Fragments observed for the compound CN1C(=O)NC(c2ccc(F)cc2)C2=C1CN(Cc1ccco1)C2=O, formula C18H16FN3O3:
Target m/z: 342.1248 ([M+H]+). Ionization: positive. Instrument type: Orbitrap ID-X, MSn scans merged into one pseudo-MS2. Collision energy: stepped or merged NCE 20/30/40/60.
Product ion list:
high	42.034	81.033	83.060	231.093	274.099
mid	53.038	109.045
low	150.035	178.061	203.098	342.125
